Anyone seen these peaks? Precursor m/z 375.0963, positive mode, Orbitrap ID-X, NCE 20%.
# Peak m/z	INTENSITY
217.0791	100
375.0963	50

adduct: [M+H]+
candidate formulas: C12H13F3N8OS (+1.4 ppm), C19H16F2N2O2S (-2.8 ppm), C13H21ClF2N2O4S (+3.1 ppm); 81 CHNOPSFCl formulas within 5 ppm
formula: C19H16F2N2O2S
smiles: Cc1ccc(C)c2sc(N3CC(OC(=O)c4c(F)cccc4F)C3)nc12
